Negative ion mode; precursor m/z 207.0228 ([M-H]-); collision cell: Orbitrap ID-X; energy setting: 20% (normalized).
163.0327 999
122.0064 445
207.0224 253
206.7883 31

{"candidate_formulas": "C6H6F2N2O4 (+2.5 ppm), C9H8N2O2S (-2.7 ppm), C7H2F2N6 (-4.0 ppm), C11H9ClO2 (+4.7 ppm); 6 CHNOPSFCl formulas within 5 ppm", "formula": "C9H8N2O2S", "fragments": "163.0327 C8H7N2S-"}
